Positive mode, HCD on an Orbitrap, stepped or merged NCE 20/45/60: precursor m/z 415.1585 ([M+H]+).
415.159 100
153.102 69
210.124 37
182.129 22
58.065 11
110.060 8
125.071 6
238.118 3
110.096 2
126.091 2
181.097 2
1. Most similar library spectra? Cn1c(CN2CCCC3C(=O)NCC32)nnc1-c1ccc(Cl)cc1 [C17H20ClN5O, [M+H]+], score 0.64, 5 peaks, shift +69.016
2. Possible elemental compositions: C16H18N10O4 (-0.1 ppm), C14H20F2N10OS (+0.5 ppm), C18H21F3N4O4 (-0.6 ppm); 88 CHNOPSFCl formulas within 5 ppm
3. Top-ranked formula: C18H21F3N4O4
4. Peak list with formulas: 210.124 C10H16N3O2+; 182.129 C9H16N3O+; 153.102 C8H13N2O+; 110.060 C6H8NO+; 58.065 C3H8N+
5. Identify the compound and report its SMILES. CCN1CCC2(CC1)NC(=O)N(CC(=O)Nc1ccc(OC(F)(F)F)cc1)C2=O
